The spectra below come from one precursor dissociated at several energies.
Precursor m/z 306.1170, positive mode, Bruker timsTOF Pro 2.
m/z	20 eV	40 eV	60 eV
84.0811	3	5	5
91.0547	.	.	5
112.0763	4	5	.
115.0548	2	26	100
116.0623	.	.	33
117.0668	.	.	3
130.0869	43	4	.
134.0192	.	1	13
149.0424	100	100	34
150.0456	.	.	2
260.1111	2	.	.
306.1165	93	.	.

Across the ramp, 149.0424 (C9H9S+) is the base peak at the low end and 115.0548 (C9H7+) at the high end.
Ionization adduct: [M+H]+. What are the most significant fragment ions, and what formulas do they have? 149.0424 C9H9S+; 134.0192 C8H6S+; 130.0869 C6H12NO2+; 116.0623 C9H8+; 115.0548 C9H7+. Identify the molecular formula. C16H19NO3S. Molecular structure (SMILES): CC1(C(=O)O)CCN(C(=O)C2SCCc3ccccc32)C1. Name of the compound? 1-(3,4-dihydro-1H-2-benzothiopyran-1-carbonyl)-3-methylpyrrolidine-3-carboxylic acid.
